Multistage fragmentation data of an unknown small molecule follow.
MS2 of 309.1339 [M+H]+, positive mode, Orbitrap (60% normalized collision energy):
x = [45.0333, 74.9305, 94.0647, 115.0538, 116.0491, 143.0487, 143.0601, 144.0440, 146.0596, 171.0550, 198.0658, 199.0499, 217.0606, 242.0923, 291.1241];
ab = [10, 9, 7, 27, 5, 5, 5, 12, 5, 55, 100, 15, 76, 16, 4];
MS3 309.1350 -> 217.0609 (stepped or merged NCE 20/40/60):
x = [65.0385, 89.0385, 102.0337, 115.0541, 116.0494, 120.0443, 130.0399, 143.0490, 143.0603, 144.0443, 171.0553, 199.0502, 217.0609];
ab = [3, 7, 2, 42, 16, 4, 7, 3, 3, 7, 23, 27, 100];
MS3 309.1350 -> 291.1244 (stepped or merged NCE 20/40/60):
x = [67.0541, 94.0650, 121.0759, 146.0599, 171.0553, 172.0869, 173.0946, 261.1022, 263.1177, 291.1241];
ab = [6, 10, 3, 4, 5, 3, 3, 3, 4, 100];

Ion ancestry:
C17H17N4O2+ -(H2O)-> C17H15N4O+
Assigned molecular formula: C17H16N4O2
Inferred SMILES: O=C(NCCn1cccc1)c1[nH]nc2c1COc1ccccc1-2
